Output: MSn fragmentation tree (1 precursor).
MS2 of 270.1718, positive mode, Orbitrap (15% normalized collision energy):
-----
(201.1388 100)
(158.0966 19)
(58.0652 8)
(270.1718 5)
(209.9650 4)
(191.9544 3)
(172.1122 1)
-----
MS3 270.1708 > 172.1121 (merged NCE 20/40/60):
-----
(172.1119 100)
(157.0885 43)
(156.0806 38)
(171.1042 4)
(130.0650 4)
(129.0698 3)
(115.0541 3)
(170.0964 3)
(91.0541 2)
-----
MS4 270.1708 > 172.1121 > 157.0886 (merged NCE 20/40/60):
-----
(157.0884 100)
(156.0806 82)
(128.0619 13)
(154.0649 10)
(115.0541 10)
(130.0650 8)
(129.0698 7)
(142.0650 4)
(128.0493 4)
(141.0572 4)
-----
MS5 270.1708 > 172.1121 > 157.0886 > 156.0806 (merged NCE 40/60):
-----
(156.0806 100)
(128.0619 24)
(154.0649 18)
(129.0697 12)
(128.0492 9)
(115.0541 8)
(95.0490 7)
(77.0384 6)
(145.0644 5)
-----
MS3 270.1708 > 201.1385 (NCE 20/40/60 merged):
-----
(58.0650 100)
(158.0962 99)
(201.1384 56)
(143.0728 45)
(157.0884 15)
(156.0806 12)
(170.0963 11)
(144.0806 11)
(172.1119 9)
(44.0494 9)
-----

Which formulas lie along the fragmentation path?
C15H20N5+ -(C3H6N4)-> C12H14N+ -(CH3)-> C11H11N+ -(H)-> C11H10N+
C15H20N5+ -(C2H3N3)-> C13H17N2+
{"adduct": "[M+H]+", "formula": "C15H19N5", "name": "rizatriptan", "smiles": "CN(C)CCc1c[nH]c2ccc(Cn3cncn3)cc12"}
